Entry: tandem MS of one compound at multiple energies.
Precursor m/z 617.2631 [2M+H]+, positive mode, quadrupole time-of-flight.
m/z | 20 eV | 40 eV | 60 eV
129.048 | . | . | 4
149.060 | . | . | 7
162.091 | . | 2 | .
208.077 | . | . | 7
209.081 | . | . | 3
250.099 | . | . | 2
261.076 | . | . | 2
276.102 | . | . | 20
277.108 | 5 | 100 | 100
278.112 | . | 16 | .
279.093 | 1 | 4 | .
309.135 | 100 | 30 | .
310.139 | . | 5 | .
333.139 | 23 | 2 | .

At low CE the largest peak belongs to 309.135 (C17H17N4O2+); by high CE, 277.108 (C16H13N4O+) is largest.
fragments: 309.135 C17H17N4O2+; 277.108 C16H13N4O+
formula: C17H16N4O2
smiles: COCc1cccc(C(=O)Nc2cccc(-c3nnc[nH]3)c2)c1
